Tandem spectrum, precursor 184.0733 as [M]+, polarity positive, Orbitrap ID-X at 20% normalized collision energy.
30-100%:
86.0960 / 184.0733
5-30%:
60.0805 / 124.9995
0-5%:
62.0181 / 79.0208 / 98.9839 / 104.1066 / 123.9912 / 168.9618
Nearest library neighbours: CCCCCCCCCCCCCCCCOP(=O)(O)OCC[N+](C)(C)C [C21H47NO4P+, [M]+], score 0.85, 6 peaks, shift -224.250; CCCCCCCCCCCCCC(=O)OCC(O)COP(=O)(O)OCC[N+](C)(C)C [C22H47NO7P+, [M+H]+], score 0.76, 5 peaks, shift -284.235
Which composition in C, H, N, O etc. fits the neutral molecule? C5H15NO4P+
Structure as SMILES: C[N+](C)(C)CCOP(=O)(O)O
Putative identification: phosphocholine
Reported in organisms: Homo sapiens, Caenorhabditis elegans
